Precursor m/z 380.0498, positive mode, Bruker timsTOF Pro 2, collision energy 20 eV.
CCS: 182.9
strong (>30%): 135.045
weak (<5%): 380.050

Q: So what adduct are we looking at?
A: [M+H]+
Q: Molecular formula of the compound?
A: C17H18BrNO4
Q: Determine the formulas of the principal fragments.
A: 135.045 C8H7O2+
Q: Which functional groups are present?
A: alcohol, secondary amine, benzene ring, aryl bromide
Q: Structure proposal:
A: OC(CNCc1ccc2c(c1)OCO2)COc1ccc(Br)cc1
Q: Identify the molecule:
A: 1-{[(1,3-dioxaindan-5-yl)methyl]amino}-3-(4-bromophenoxy)propan-2-ol
